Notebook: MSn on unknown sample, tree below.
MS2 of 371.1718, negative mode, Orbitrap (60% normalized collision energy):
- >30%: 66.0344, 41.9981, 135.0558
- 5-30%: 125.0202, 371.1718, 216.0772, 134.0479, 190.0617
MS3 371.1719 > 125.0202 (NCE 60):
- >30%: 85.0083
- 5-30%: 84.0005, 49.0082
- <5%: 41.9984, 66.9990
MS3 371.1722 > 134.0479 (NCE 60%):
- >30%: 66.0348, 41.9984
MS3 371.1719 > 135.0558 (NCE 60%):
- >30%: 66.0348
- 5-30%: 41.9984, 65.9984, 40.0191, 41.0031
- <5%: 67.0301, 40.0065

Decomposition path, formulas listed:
C19H23N4O4- -(C12H17N2O3)-> C7H6N2O-
C19H23N4O4- -(C12H16N2O3)-> C7H7N2O-
{"adduct": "[M-H]-", "formula": "C19H24N4O4", "smiles": "O=C(c1cc(=O)[nH]c(C2CC2)n1)N1CC2COCC2(C(=O)N2CCCC2)C1"}
